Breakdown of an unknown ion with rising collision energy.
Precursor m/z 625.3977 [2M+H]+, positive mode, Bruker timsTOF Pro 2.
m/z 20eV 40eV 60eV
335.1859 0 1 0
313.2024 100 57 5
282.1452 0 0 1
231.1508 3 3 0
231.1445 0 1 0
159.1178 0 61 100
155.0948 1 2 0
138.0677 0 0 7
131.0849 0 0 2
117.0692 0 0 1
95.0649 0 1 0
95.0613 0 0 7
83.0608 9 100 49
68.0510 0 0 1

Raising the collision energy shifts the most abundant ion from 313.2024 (C18H25N4O+) to 159.1178 (C12H15+).
fragments	313.2024 C18H25N4O+; 159.1178 C12H15+; 83.0608 C4H7N2+
formula	C18H24N4O
smiles	CC(NC(=O)NCc1cnn(C)c1)c1ccc2c(c1)CCCC2
